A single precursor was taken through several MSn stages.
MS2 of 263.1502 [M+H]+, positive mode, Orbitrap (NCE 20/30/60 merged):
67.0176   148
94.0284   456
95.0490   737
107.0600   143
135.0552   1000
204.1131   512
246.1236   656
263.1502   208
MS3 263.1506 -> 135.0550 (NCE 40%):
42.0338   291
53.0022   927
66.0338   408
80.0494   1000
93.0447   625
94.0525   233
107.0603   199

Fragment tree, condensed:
C13H19N4O2+ -(C6H12N2O)-> C7H7N2O+
Q: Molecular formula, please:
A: C13H18N4O2
Q: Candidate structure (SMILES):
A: Cc1ncc(C(=O)NC2(CC(N)=O)CCC2)c(C)n1
